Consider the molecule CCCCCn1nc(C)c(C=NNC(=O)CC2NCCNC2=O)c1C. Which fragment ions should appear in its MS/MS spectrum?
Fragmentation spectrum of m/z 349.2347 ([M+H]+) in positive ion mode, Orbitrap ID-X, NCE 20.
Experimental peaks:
'209.176': 100.0 C11H21N4+
'349.235': 42.6 C17H29N6O2+
'251.187': 11.9 C13H23N4O+
'71.060': 11.0 C3H7N2+
'99.055': 10.5 C4H7N2O+
'289.166': 8.7 C15H21N4O2+
'141.066': 8.3 C6H9N2O2+
'321.240': 3.0 C16H29N6O+
